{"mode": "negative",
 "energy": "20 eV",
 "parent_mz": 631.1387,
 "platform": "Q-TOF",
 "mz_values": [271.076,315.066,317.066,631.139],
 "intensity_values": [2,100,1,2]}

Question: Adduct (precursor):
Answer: [2M-H]-
Question: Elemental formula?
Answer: C12H16N2O6S
Question: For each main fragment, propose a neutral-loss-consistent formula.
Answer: 315.066 C12H15N2O6S-
Question: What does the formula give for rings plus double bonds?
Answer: 6
